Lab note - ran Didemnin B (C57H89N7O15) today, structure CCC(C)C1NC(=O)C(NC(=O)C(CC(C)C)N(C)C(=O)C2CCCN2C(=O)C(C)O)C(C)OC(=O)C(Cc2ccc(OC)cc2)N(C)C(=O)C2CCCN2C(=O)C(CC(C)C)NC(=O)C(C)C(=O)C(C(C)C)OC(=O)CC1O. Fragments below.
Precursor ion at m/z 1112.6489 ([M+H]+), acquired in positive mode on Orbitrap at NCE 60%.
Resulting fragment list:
HIGH | 70.0647, 142.0858
MID | 135.0798, 138.1273, 164.1066, 170.0808
LOW | 100.1120, 192.1021
